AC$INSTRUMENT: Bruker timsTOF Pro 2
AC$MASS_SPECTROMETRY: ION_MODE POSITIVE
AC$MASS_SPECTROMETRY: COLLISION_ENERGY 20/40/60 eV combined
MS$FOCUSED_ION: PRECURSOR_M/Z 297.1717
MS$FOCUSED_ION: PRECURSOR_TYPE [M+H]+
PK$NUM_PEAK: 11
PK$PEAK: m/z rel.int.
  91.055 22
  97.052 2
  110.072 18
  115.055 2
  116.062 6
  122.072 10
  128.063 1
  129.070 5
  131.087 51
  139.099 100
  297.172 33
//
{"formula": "C17H20N4O", "smiles": "O=C(NCc1nncn1C1CC1)C1CCCc2ccccc21"}
